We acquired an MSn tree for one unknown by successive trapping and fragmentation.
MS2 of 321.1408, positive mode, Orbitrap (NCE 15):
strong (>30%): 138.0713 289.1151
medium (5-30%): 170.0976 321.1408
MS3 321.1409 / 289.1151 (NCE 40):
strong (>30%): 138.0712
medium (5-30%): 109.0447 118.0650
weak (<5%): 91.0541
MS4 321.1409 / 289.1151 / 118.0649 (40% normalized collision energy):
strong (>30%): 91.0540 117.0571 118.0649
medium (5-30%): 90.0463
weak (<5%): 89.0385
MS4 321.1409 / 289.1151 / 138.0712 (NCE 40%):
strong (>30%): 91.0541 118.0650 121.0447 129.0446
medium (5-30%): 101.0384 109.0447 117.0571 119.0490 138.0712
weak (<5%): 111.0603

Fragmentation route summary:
C17H19F2N2O2+, minus CH4O gives C16H15F2N2O+, minus C8H7F2NO gives C8H8N+
C17H19F2N2O2+, minus CH4O gives C16H15F2N2O+, minus C8H6FNO gives C8H9FN+
1. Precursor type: [M+H]+
2. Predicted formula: C17H18F2N2O2
3. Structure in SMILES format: COC(CNC(=O)NCc1ccc(F)cc1)c1cccc(F)c1
